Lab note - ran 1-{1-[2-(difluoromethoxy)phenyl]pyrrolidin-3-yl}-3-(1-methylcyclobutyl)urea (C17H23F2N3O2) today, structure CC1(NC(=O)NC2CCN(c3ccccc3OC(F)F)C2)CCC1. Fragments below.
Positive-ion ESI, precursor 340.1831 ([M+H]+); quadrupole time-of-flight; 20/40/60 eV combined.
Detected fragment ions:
161.074 , 11
172.075 , 12 (C11H10NO+)
189.103 , 10
209.109 , 15
212.089 , 61 (C11H12F2NO+)
229.116 , 100 (C11H15F2N2O+)
255.095 , 17 (C12H13F2N2O2+)
340.184 , 40 (C17H24F2N3O2+)
CCS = 176.5
